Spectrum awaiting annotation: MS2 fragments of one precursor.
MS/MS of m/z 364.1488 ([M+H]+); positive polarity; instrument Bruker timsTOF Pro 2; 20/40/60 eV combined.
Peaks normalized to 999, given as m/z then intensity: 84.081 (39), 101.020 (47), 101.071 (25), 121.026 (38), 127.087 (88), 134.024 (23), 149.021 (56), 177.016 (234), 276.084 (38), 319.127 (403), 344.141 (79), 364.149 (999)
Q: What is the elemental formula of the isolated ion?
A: C15H21F3N3O4+
Q: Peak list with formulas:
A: 319.127 C14H18F3N2O3+; 177.016 C7H4F3O2+; 127.087 C6H11N2O+
Q: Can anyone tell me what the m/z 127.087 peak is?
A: C6H11N2O+
Q: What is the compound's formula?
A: C15H20F3N3O4
Q: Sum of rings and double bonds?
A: 6
Q: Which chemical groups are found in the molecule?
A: amide; tertiary amine; morpholine; furan; trifluoromethyl
Q: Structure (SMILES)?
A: C1CN(C(=O)c2cc(C)oc2C(F)(F)F)CC(CN(C)CC(N)=O)O1
